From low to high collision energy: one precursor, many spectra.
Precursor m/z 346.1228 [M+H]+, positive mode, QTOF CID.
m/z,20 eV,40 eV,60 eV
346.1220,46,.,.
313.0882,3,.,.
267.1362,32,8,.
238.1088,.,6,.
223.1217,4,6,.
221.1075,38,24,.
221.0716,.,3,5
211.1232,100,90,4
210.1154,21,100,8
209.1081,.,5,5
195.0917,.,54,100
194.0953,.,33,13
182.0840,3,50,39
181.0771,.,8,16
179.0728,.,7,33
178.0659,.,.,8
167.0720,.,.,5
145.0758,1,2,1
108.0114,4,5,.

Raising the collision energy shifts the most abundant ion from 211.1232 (C14H15N2+) to 195.0917 (C13H11N2+).
fragments: 267.1362 C16H17N3O+; 221.1075 C15H13N2+; 211.1232 C14H15N2+; 195.0917 C13H11N2+; 181.0771 C12H9N2+
formula: C17H19N3O3S
smiles: CCn1c2ccccc2c2cc(NC(=O)CNS(C)(=O)=O)ccc21
